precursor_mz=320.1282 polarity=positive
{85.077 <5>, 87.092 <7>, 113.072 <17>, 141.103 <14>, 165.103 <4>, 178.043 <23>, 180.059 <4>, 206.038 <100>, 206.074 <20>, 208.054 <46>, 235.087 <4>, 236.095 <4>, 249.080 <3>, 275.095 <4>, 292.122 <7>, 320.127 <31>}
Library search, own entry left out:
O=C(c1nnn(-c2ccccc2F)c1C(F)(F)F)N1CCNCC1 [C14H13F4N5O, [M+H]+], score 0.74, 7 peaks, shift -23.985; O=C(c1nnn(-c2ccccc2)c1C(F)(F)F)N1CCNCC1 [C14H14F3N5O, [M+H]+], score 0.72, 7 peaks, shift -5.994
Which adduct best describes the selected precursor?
[M+H]+
Which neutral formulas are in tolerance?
C12H19ClFN5O2 (-0.6 ppm), C13H23ClN3O2P (-2.2 ppm), C15H18ClN5O (+2.9 ppm), C13H14FN7O2 (+5.1 ppm), C18H16F3NO (+7.9 ppm); 48 CHNOPSFCl formulas within 10 ppm
What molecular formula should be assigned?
C15H18ClN5O
Assign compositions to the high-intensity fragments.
113.072 C5H9N2O+; 87.092 C4H11N2+; 85.077 C4H9N2+
What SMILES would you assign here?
CCc1c(C(=O)N2CCNCC2)nnn1-c1cccc(Cl)c1
Annotated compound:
1-[1-(3-chlorophenyl)-5-ethyl-1H-1,2,3-triazole-4-carbonyl]piperazine
Instrument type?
Bruker timsTOF Pro 2
Which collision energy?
20 eV
Collision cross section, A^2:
182.7
